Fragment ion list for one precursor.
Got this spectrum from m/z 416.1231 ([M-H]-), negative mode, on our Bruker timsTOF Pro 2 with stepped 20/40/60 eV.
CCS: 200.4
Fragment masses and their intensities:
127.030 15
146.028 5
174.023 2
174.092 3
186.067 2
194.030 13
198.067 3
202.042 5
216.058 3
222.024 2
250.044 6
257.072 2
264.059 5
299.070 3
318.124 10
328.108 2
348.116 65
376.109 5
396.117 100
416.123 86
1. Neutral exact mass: 417.1300
2. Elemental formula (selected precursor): C21H17F3N3O3-
3. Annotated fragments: 396.117 C21H16F2N3O3-; 348.116 C20H15FN3O2-; 318.124 C19H16N3O2-; 194.030 C9H4F2N2O-; 127.030 C8H3N2-
4. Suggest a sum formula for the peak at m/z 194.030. C9H4F2N2O-
5. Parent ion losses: FH (hydrogen fluoride) to 396.117
6. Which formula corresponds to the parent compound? C21H18F3N3O3
7. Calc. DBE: 13
8. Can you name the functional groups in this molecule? amide; benzene ring; furan; imidazole; trifluoromethyl
9. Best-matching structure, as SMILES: CCN(Cc1cc2ccccc2o1)C(=O)c1ccc2[nH]c(=O)n(CC(F)(F)F)c2c1
